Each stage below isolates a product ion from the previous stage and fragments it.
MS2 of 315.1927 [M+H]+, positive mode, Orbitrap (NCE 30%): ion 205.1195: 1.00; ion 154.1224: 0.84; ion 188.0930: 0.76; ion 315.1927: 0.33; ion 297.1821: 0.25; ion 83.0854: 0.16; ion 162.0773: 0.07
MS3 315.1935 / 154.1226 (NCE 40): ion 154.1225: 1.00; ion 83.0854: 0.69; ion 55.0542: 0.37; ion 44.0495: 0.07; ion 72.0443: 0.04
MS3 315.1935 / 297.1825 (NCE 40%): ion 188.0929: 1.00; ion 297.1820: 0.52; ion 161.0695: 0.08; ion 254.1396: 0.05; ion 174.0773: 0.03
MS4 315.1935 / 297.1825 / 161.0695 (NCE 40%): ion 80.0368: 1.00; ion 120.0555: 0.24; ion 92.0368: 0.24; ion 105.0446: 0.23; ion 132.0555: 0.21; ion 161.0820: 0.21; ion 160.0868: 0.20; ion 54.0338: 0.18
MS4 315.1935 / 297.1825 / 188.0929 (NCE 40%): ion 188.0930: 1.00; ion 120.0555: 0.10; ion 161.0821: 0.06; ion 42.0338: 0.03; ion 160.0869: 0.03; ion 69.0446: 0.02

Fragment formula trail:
C16H23N6O+, minus C7H7N5 gives C9H16NO+
C16H23N6O+, minus H2O gives C16H21N6+, minus C9H14N gives C7H7N5+
C16H23N6O+, minus H2O gives C16H21N6+, minus C7H11N gives C9H10N5+
1. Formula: C16H22N6O
2. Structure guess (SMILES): n1nc(-n2cccn2)ccc1NCCNC(=O)C1CCCCC1
3. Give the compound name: N-(2-((6-(1H-pyrazol-1-yl)pyridazin-3-yl)amino)ethyl)cyclohexanecarboxamide
